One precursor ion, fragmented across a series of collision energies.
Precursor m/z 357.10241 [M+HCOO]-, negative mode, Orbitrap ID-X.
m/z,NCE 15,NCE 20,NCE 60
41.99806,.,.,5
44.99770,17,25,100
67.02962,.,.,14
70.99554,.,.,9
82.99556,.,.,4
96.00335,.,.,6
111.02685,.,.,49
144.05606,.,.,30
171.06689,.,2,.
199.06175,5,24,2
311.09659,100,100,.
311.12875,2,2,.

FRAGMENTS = 311.09659 C16H15N4OS-, 199.06175 C10H7N4O-, 144.05606 C8H6N3-, 111.02685 C6H7S-, 67.02962 C3H3N2-
FORMULA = C16H16N4OS
SMILES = Cc1cc(C(=O)NCc2ccc(-n3ccnc3)nc2)sc1C
